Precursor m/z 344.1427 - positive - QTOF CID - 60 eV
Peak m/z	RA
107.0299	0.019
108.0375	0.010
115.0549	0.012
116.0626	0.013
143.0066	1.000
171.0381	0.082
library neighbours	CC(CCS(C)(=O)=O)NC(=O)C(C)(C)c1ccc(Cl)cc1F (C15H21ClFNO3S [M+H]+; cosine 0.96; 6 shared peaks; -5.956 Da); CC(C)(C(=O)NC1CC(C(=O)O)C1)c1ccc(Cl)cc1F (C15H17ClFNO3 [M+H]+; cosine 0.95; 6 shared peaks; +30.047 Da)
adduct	[M+H]+
candidate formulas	C17H23ClFNO3 (+1.1 ppm), C12H27Cl2N5S (-2.9 ppm), C12H24Cl2FN5O (+3.6 ppm), C17H26ClNO2S (-5.4 ppm), C9H20F2N7O3P (+6.1 ppm); 58 CHNOPSFCl formulas within 10 ppm
formula	C17H23ClFNO3
fragments	171.0381 C9H9ClF+
smiles	CC(C)(C(=O)NCC1(CCO)CCOC1)c1ccc(Cl)cc1F
